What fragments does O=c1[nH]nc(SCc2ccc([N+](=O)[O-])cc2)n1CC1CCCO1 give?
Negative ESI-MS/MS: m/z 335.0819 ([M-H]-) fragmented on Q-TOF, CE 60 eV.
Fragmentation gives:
TALL: 199.043,71.979
MEDIUM: 125.072,127.992 [C3H2N3OS-],200.041,123.064
SHORT: 122.024 [C6H4NO2-],145.042,171.045,81.046,136.040 [C7H6NO2-]
CCS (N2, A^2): 178.7
